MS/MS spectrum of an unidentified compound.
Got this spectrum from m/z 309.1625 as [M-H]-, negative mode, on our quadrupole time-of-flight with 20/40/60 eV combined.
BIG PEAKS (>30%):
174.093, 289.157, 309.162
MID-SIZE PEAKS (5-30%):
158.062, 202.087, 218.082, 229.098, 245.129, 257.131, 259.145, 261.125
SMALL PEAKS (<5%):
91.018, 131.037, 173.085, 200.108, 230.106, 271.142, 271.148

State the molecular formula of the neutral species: C16H23FN2O3. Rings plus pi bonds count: 6. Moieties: amide, alcohol, benzene ring, aryl fluoride. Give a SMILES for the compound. CCN(CCO)C(=O)c1ccc(NC(=O)CC(C)C)c(F)c1.
